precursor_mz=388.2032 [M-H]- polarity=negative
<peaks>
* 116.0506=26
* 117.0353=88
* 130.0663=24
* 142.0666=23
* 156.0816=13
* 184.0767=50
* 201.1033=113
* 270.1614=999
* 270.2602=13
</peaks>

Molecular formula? C24H27N3O2
Which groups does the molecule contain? amide; benzene ring; indole; piperazine
Proposed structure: O=C(CCCc1c[nH]c2ccccc12)N1CCN(C(=O)Cc2ccccc2)CC1
MS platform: Bruker timsTOF Pro 2
Energy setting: 40 eV
CCS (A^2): 190.2
